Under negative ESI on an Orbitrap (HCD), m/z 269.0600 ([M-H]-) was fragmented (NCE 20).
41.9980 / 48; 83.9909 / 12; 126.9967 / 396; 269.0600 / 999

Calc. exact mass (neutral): 270.0674. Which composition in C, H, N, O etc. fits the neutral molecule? C11H14N2O4S. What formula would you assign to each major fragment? 126.9967 C4H3N2OS-; 41.9980 CNO-. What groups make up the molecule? carboxylic acid, amide, thiazole. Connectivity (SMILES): O=C(NCC1(C(=O)O)CCOCC1)c1cscn1.
